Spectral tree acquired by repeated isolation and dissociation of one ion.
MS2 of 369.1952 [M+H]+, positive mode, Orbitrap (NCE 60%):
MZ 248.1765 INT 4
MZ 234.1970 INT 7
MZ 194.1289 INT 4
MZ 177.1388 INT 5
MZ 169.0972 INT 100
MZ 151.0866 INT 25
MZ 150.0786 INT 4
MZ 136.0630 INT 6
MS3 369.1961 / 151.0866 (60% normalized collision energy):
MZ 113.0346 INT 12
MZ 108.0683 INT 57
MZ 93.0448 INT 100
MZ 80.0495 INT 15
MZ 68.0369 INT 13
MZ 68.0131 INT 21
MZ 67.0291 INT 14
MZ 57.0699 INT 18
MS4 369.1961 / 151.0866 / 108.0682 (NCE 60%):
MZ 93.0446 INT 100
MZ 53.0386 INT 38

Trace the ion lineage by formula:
C17H29N4O3S+, minus C9H18N2O2S gives C8H11N2O+, minus C2H3O gives C6H8N2+
- Chemical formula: C17H28N4O3S
- Give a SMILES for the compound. CN=S1(=O)CCC2(CC1)CN(C(=O)c1nc[nH]c1C(C)(C)C)CCO2
